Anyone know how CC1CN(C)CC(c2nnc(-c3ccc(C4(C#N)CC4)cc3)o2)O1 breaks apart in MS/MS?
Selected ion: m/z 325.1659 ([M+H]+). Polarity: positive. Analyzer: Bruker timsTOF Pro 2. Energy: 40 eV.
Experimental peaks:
strong (>30%): 100.076 114.092 86.096 72.081
medium (5-30%): 84.081 170.061 212.082 70.065 238.098 96.081 142.087
weak (<5%): 115.054 169.076 142.065 184.087 99.056
Ion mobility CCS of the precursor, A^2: 196.0
